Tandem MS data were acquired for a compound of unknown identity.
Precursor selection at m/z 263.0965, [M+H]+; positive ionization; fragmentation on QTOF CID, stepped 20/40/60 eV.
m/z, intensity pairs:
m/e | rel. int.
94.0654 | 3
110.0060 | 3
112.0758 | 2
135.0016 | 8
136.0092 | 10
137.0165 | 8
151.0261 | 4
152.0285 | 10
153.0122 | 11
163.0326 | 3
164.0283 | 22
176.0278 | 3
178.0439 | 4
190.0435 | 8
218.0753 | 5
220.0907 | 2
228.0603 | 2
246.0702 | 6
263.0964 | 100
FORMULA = C12H14N4OS
SMILES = NC(=O)C1CCCN(c2ncnc3ccsc23)C1
